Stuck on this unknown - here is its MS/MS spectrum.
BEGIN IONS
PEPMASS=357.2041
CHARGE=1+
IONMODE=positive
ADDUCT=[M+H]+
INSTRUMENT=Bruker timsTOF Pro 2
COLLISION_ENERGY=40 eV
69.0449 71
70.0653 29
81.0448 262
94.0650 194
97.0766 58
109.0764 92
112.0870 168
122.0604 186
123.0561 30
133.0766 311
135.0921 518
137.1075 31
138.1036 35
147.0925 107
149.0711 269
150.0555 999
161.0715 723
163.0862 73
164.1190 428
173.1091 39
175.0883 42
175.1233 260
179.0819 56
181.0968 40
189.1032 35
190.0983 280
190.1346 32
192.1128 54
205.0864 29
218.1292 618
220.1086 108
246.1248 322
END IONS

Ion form [M+H]+; neutral M computed as 357.2041 - 1.0073 = 356.1968.
How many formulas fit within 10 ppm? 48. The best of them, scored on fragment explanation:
C15H25FN6O3 -1.1 ppm, 95%
C18H24N6O2 +2.1 ppm, 100%
C16H29N4O3P -2.5 ppm, 95%
C13H25ClN10 +4.5 ppm, 100%
C15H28N6O2S -7.4 ppm, 95%
The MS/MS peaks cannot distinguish C18H24N6O2 from C13H25ClN10. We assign C18H24N6O2 (+2.1 ppm error, RDBE 10).
Explained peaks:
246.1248 C13H16N3O2+, loss of C5H9N3
218.1292 C12H16N3O+, loss of C6H9N3O
164.1190 C9H14N3+, loss of C9H11N3O2
161.0715 C9H9N2O+, loss of C9H16N4O
150.0555 C8H8NO2+, loss of C10H17N5
135.0921 C8H11N2+, loss of C10H14N4O2
133.0766 C8H9N2+, loss of C10H16N4O2
Compound: O=C1CC(C(=O)N(C)Cc2ncc[nH]2)C(c2cnn(C)c2C)N1C1CC1; Formula: C18H24N6O2
